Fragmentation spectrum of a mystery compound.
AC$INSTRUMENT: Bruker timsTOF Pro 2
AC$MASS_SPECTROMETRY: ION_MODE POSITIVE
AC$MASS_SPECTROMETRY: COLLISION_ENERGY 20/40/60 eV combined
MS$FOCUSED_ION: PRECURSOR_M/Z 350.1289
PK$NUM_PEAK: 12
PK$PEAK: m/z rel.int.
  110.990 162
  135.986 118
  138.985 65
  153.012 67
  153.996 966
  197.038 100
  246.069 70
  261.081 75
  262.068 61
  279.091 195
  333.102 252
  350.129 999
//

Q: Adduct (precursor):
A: [M+H]+
Q: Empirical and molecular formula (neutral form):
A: C15H19N5O3S
Q: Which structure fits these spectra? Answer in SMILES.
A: CC(C)c1n[nH]c(C2CN(C(=O)c3cc(C(N)=O)cs3)CCO2)n1
Q: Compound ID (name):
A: 5-{2-[3-(propan-2-yl)-1H-1,2,4-triazol-5-yl]morpholine-4-carbonyl}thiophene-3-carboxamide
